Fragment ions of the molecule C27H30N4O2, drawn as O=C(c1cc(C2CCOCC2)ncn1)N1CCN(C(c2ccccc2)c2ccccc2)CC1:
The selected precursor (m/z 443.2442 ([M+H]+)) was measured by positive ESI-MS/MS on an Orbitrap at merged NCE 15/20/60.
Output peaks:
mass_to_charge = [152.0616, 165.0696, 166.0774, 167.0853];
i = [9, 11, 4, 100];
assignment = ["", "C13H9+", "C13H10+", "C13H11+"]
